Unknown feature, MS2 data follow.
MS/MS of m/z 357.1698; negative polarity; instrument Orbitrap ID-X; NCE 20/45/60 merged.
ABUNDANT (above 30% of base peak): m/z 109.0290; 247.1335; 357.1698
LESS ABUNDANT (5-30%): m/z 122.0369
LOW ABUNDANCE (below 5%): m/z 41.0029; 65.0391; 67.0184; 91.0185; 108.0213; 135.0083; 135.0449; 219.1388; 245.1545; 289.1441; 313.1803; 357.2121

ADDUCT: [M-H]-
FORMULA: C21H26O5
CLASS: Organooxygen compounds
SMILES: O=C(CCCCCCCCc1ccc(O)c(O)c1)c1c(O)cccc1O
NAME: Malabaricone C
